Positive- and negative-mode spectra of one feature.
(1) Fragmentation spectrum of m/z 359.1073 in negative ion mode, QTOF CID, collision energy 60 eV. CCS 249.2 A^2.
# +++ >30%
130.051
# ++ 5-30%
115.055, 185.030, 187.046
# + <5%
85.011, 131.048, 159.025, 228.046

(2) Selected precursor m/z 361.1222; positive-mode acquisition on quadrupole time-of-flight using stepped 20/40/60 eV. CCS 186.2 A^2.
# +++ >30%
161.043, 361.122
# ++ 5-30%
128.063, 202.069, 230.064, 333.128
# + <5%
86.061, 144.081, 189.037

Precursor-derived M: 360.1146 from 359.1073 as [M-H]-, 360.1149 from 361.1222 as [M+H]+.
Formula	C18H20N2O4S
Fragments	from the [M+H]+ precursor, 333.128 C17H21N2O3S+; 230.064 C13H12NOS+; 202.069 C12H12NS+
Name	4-{2-[2-methyl-4-(4-methylphenyl)-1,3-thiazol-5-yl]acetyl}morpholine-2-carboxylic acid
Smiles	Cc1ccc(-c2nc(C)sc2CC(=O)N2CCOC(C(=O)O)C2)cc1
